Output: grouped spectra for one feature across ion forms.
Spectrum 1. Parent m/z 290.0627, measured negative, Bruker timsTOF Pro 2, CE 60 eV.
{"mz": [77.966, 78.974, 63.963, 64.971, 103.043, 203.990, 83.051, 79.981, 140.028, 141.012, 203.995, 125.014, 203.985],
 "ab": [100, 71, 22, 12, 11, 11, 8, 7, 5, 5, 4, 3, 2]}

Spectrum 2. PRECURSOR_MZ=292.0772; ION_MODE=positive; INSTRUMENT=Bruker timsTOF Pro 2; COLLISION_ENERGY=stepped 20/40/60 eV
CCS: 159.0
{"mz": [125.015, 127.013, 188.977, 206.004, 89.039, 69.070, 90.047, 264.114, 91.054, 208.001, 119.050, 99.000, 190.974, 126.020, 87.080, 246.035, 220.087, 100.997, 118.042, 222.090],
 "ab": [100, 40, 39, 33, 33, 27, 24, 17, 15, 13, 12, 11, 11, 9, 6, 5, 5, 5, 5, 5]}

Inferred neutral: 291.0700 from 290.0627 as [M-H]-, 291.0699 from 292.0772 as [M+H]+
Formula: C12H18ClNO3S
Fragments: from the [M+H]+ precursor, 206.004 C7H9ClNO2S+, 188.977 C7H6ClO2S+, 125.015 C7H6Cl+, 89.039 C7H5+, 69.070 C5H9+
Smiles: CCC(CCO)NS(=O)(=O)c1cccc(Cl)c1C
